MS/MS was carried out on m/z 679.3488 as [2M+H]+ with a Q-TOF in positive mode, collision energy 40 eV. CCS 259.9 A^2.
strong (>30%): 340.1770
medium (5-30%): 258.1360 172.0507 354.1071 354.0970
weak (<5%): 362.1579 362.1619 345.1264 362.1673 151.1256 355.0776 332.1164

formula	C18H21N5O2
precursor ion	C36H43N10O4+
smiles	CC1CC1C(=O)NC1CCN(C(=O)c2ccc(-c3ncn[nH]3)cc2)C1
